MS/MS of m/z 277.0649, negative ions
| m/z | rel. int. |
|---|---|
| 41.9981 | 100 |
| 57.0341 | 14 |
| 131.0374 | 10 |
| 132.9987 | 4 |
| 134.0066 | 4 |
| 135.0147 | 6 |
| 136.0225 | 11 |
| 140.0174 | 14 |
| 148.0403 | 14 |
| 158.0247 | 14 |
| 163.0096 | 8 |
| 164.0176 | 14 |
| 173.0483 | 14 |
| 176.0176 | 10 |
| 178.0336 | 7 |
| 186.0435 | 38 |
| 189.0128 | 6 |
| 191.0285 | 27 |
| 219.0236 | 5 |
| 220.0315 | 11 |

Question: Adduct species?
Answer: [M-H]-
Question: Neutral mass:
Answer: 278.0725
Question: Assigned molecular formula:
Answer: C13H14N2O3S
Question: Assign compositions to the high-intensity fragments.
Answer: 191.0285 C9H7N2OS-, 186.0435 C10H6N2O2-, 41.9981 CNO-
Question: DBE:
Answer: 8
Question: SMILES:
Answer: CC1(O)CN(C(=O)c2ccc3c(c2)NC(=O)CS3)C1
Question: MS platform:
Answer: Orbitrap ID-X
Question: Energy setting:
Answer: NCE 60
